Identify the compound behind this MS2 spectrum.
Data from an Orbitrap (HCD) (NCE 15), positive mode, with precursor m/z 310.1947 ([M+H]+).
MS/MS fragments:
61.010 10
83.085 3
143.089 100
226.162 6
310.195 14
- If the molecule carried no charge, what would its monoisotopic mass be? 309.1875
- Elemental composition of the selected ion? C16H28N3OS+
- Interpreted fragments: 226.162 C13H24NS+; 143.089 C8H15S+; 61.010 C2H5S+
- Give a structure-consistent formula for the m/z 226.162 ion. C13H24NS+
- Which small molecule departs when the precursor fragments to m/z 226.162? C3H4N2O
- What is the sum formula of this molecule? C16H27N3OS
- How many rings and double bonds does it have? 5
- Does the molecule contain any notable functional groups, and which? secondary amine; thioether
- Annotation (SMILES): Cc1nc(C2(NCCSC3CCCCC3)CCCC2)no1
